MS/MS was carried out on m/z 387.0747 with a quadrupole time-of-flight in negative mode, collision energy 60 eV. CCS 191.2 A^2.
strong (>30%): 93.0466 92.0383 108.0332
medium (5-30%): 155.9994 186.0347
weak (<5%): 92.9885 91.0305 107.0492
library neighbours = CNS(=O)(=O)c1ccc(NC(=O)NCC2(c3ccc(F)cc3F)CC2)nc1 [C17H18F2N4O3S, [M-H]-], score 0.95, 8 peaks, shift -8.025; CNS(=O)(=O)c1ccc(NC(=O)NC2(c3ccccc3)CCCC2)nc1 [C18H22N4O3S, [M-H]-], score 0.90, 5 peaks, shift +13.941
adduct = [M-H]-
candidate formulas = C21H8N8O (-0.3 ppm), C15H15F3N4O3S (+0.7 ppm), C11H18ClFN4O8 (+5.8 ppm), C15H27Cl2O3PS (+6.2 ppm); 195 CHNOPSFCl formulas within 10 ppm
formula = C15H15F3N4O3S
rdbe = 9
groups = sulfonamide; urea; benzene ring; pyridine; trifluoromethyl
smiles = CNS(=O)(=O)c1ccc(NC(=O)NCc2cccc(C(F)(F)F)c2)nc1
